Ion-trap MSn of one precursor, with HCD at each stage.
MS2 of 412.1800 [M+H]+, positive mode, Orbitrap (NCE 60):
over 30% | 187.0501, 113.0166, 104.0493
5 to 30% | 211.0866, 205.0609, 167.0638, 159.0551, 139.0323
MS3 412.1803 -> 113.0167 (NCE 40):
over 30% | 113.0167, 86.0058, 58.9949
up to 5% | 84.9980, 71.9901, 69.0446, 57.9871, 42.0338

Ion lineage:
C21H26N5O2S+ -(C17H21N3O2)-> C4H5N2S+
{"formula": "C21H25N5O2S", "smiles": "C1CC(NC(=O)c2nn(-c3ccccc3)cc2OCCC)CCN1c1nccs1"}
